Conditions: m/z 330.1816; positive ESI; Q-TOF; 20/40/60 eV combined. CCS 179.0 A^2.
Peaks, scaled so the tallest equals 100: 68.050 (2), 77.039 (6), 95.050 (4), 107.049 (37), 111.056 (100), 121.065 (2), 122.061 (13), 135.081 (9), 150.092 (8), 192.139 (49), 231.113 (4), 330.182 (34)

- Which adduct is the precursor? [M+H]+
- Monoisotopic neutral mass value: 329.1739
- Composition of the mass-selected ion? C18H24N3O3+
- Which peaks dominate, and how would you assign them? 192.139 C12H18NO+; 150.092 C9H12NO+; 135.081 C9H11O+; 111.056 C5H7N2O+; 107.049 C7H7O+
- Determine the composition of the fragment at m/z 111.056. C5H7N2O+
- Which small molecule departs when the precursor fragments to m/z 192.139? C6H6N2O2
- Diagnostic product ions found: 107.049 = hydroxybenzyl, 77.039 = phenyl
- Give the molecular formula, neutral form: C18H23N3O3
- Unsaturation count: 9
- Does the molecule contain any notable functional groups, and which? amide, methoxy, benzene ring, pyrimidine
- Output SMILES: CCOc1ccc(CN(C(=O)c2ccnc(OC)n2)C(C)C)cc1
